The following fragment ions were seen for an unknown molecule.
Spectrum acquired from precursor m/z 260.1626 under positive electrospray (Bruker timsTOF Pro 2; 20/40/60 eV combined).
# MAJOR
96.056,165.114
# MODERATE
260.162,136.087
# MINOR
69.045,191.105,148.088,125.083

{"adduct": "[M+H]+", "neutral_mass": "259.1545", "precursor_ion": "C12H18N7+", "formula": "C12H17N7", "groups": "tertiary amine, aniline nitrogen, pyrrolidine", "smiles": "Cn1ncc(CN2CCCC2c2ccc(N)nn2)n1"}
